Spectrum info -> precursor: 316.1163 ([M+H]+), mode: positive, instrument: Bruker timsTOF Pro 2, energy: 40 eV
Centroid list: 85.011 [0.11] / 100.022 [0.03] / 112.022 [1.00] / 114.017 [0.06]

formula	C13H21N3O2S2
smiles	Cc1ncsc1CNC1CCN(S(=O)(=O)C2CC2)CC1
name	1-(cyclopropanesulfonyl)-N-[(4-methyl-1,3-thiazol-5-yl)methyl]piperidin-4-amine
